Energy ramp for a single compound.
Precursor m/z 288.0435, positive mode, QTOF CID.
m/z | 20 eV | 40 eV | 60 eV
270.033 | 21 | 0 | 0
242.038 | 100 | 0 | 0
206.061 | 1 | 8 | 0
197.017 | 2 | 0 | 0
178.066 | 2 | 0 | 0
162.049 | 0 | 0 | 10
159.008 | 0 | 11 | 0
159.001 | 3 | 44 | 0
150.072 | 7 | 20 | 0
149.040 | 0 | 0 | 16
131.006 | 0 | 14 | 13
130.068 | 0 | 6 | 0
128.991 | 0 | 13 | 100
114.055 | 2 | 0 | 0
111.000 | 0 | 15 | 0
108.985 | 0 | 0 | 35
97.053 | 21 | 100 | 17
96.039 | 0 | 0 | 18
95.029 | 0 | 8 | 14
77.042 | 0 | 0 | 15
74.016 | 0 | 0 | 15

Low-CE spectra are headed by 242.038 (C11H10ClFNO2+); high-CE spectra are headed by 128.991 (C6H3ClF+).
{"adduct": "[M+H]+", "fragments": "270.033 C12H10ClFNO3+, 242.038 C11H10ClFNO2+, 159.001 C7H5ClFO+, 131.006 C6H5ClF+, 128.991 C6H3ClF+, 111.000 C6H4Cl+, 97.053 C5H7NO+, 95.029 C6H4F+", "formula": "C12H11ClFNO4", "smiles": "O=C(COc1ccc(F)cc1Cl)NC1(C(=O)O)CC1"}
